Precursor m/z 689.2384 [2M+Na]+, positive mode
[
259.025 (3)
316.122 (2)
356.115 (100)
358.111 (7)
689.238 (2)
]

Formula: C17H20ClN3O2
Instrument: Bruker timsTOF Pro 2
Collision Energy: stepped 20/40/60 eV
Ccs: 252.2
